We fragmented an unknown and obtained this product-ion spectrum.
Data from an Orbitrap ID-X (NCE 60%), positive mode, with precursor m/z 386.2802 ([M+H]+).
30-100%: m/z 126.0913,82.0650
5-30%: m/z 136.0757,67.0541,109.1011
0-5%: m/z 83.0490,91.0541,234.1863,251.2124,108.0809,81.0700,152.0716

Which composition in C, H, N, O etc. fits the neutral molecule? C23H35N3O2
Name: N-[2-(CYCLOHEX-1-EN-1-YL)ETHYL]-2-[1-(3,4,5-TRIMETHYL-1H-PYRROLE-2-CARBONYL)PIPERIDIN-4-YL]ACETAMIDE
Annotation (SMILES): c1(C(=O)N2CCC(CC(=O)NCCC3=CCCCC3)CC2)[nH]c(C)c(C)c1C
